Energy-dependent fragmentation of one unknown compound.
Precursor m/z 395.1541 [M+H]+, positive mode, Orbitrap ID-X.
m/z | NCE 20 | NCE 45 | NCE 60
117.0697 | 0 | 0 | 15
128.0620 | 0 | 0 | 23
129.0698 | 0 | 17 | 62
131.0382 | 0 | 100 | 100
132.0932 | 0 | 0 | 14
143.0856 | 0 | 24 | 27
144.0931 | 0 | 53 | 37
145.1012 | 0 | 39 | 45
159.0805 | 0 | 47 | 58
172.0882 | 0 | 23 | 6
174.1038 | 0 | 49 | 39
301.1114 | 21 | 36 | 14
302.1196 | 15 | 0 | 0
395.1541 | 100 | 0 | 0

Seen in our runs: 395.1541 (C21H23N4O2S+) tops the low-energy scan, 131.0382 (C3H7N4S+) tops the high-energy scan.
{"fragments": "301.1114 C15H17N4OS+, 174.1038 C12H14O+, 172.0882 C12H12O+, 159.0805 C11H11O+, 145.1012 C11H13+, 144.0931 C11H12+, 143.0856 C11H11+, 132.0932 C10H12+", "formula": "C21H22N4O2S", "smiles": "Nn1c(COc2ccccc2)nnc1SCC(=O)c1ccc2c(c1)CCCC2"}
